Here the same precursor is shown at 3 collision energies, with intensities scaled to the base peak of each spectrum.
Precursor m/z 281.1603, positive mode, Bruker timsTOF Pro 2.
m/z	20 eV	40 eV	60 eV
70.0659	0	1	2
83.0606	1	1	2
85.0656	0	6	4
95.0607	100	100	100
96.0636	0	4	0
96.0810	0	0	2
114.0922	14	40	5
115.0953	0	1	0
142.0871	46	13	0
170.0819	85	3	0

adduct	[M+H]+
fragments	170.0819 C8H12NO3+; 142.0871 C7H12NO2+; 114.0922 C6H12NO+; 95.0607 C5H7N2+
formula	C13H20N4O3
smiles	Cn1cc(CNC(=O)CN2CCCCC(O)C2=O)cn1
name	2-(3-hydroxy-2-oxoazepan-1-yl)-N-[(1-methyl-1H-pyrazol-4-yl)methyl]acetamide
